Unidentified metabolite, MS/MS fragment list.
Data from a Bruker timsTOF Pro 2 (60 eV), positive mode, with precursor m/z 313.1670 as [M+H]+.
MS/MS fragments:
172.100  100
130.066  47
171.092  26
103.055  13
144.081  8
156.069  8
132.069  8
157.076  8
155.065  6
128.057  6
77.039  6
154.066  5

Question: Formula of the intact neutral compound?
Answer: C17H20N4O2
Question: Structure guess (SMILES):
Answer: C1C(C(=O)NC)CN1C(=O)c1ccc(-n2nc(C)cc2C)cc1
